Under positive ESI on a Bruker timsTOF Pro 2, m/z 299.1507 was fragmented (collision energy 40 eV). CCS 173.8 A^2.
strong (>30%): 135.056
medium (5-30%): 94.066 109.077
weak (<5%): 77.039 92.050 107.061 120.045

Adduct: [M+H]+
Formula: C16H18N4O2
Name: 3-{[(3-methylpyridin-4-yl)carbamoyl]amino}-N-phenylpropanamide
Smiles: Cc1cnccc1NC(=O)NCCC(=O)Nc1ccccc1
